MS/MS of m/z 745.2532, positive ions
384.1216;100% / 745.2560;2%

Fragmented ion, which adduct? [2M+Na]+. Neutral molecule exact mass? 361.1314. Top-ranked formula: C22H19NO4. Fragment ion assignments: 384.1216 C22H19NNaO4+. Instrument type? Bruker timsTOF Pro 2. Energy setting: 20 eV. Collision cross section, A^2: 286.6.
